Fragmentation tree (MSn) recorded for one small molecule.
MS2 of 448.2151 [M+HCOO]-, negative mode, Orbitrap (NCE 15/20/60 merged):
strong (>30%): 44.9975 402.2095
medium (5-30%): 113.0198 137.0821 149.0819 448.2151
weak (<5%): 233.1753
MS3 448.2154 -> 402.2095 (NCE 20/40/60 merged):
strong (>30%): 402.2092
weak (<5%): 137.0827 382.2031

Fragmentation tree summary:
C22H28F2N5O3- -(CH2O2)-> C21H26F2N5O-
- Molecular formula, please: C21H27F2N5O
- Which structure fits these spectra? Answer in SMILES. CCNc1cc(N2CCCC(CCC(=O)NCc3cc(F)cc(F)c3)C2)ncn1
